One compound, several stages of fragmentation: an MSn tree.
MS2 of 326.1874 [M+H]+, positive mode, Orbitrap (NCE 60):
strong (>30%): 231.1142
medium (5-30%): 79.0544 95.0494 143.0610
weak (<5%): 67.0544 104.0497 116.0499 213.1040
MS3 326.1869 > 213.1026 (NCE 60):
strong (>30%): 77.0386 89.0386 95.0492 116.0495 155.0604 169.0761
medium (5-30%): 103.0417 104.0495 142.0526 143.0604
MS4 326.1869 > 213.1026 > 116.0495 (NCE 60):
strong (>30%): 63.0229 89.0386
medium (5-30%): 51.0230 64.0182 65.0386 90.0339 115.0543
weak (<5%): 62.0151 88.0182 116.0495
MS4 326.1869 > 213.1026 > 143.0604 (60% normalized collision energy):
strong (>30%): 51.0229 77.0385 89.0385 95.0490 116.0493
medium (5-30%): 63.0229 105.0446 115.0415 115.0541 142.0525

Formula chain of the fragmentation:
C19H24N3O2+ -(C6H11NO)-> C13H13N2O+ -(C4H6O)-> C9H7N2+
Question: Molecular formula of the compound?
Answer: C19H23N3O2
Question: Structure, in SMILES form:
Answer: CC(C)c1cc(C(=O)NC2C=CC(CO)C2)nn1-c1ccccc1
